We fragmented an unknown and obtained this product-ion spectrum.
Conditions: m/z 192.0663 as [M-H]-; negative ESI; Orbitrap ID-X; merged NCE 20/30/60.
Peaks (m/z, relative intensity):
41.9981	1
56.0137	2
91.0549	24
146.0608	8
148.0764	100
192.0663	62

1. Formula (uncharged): C10H11NO3
2. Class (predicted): Organic acids and derivatives / Carboxylic acids and derivatives
3. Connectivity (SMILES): Cc1cccc(C(=O)NCC(=O)O)c1
4. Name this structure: 3-Methylhippuric acid
